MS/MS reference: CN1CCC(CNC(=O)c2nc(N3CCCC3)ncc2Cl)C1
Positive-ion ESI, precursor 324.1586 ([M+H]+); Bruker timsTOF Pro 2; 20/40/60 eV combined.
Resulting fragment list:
idx|mass|RA [%]|assignment
1|96.0819|9|C6H10N+
2|98.0975|5|C6H12N+
3|140.0018|5|C5H3ClN3+
4|141.1031|11|C7H13N2O+
5|142.0174|12|C5H5ClN3+
6|170.0122|4|C6H5ClN3O+
7|182.0487|9|C8H9ClN3+
8|184.0644|21|C8H11ClN3+
9|212.0593|20|C9H11ClN3O+
10|223.0754|2|C10H12ClN4+
11|306.1488|3|C15H21ClN5+
12|324.1592|100|C15H23ClN5O+
CCS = 180.0
